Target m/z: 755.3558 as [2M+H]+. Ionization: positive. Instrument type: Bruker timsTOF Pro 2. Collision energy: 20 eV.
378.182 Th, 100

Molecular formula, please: C22H23N3O3
Annotate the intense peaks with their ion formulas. 378.182 C22H24N3O3+
